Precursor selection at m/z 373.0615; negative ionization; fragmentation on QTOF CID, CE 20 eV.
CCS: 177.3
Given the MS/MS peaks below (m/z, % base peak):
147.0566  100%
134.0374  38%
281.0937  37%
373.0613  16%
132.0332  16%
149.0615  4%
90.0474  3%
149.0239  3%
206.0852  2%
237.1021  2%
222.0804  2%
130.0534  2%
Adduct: [M-H]-
Formula: C16H14N4O5S
Smiles: COc1ccccc1-n1nnnc1S(=O)(=O)Cc1ccc(C(=O)O)cc1
